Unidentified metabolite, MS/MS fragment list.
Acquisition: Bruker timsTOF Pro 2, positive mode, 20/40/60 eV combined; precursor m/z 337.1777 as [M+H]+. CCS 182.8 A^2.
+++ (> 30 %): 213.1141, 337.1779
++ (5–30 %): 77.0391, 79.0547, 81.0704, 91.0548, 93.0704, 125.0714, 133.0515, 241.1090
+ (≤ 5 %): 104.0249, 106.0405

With [M+H]+ as the ion type, we get M = 337.1777 - 1.0073 = 336.1704.
Searched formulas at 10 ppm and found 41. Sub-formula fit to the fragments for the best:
C18H20N6O +1.7 ppm, 100%
C15H21FN6O2 -1.7 ppm, 100%
C16H25N4O2P -3.2 ppm, 96%
C17H24N2O5 +5.7 ppm, 100%
Fragments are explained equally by C18H20N6O and C17H24N2O5; identified formula C18H20N6O (+1.7 ppm, RDBE 12).
Going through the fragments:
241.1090 C13H13N4O+, loss of C5H8N2
213.1141 C12H13N4+, loss of C6H8N2O
133.0515 C6H5N4+, loss of C12H16N2O
125.0714 C6H9N2O+, loss of C12H12N4
106.0405 C5H4N3+, loss of C13H17N3O
93.0704 C7H9+, loss of C11H12N6O
91.0548 C7H7+, loss of C11H14N6O
81.0704 C6H9+, loss of C12H12N6O
79.0547 C6H7+, loss of C12H14N6O
Fragmentation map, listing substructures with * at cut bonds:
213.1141 *C12CCCC1CN(c1cnc(C#N)cn1)C2
125.0714 *c1nc(CC2CC2)no1
106.0405 *c1cnc(C#N)cn1
Output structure N#Cc1cnc(N2CC3CCCC3(c3nc(CC4CC4)no3)C2)cn1, formula C18H20N6O.
